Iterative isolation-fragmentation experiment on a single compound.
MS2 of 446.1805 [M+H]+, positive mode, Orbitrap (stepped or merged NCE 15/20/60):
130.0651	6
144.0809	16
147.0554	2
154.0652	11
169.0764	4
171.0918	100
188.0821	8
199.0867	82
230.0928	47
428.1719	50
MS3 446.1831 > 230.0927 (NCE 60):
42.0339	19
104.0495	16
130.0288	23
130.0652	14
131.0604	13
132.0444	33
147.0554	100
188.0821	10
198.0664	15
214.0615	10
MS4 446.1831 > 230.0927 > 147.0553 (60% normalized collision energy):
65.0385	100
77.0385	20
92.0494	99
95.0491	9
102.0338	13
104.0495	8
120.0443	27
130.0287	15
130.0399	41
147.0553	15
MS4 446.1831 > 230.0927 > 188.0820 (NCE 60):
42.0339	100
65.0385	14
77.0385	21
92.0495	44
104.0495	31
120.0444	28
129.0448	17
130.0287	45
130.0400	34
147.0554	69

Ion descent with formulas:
C24H24N5O4+ -(C12H12N2O2)-> C12H12N3O2+ -(C4H5NO)-> C8H7N2O+
C24H24N5O4+ -(C12H12N2O2)-> C12H12N3O2+ -(C2H2O)-> C10H10N3O+
1. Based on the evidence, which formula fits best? C24H23N5O4
2. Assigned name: Fumiquinazoline a
3. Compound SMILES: CC1NC2N(C1=O)c1ccccc1C2(O)CC1C(=O)NC(C)c2nc3ccccc3c(=O)n21
4. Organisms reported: Aspergillus fumigatus
